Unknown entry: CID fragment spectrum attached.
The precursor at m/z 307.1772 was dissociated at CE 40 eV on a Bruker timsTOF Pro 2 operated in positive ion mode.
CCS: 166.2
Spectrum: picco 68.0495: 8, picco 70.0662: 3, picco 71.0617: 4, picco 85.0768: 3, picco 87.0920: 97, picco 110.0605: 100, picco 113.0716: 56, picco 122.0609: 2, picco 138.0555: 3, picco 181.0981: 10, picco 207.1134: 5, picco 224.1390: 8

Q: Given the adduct [M+H]+, what is the neutral mass? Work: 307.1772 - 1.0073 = 306.1699 Da.
Mass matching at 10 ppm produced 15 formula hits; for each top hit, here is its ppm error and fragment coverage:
C15H22N4O3 +2.4 ppm, 100%
C10H23ClN8O +5.2 ppm, 99%
C9H23N8O2P +5.8 ppm, 100%
Rather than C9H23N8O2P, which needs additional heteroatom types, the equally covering C15H22N4O3 is selected (+2.4 ppm, RDBE 7).
Reading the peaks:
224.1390 C11H18N3O2+, loss of C4H5NO
207.1134 C11H15N2O2+, loss of C4H8N2O
181.0981 C9H13N2O2+, loss of C6H10N2O
113.0716 C5H9N2O+, loss of C10H14N2O2
110.0605 C6H8NO+, loss of C9H15N3O2
87.0920 C4H11N2+, loss of C11H12N2O3
68.0495 C4H6N+, loss of C11H17N3O3
Structure: C=CCNC(=O)N1CCN(C(=O)Cc2c(C)noc2C)CC1 (C15H22N4O3).
Closely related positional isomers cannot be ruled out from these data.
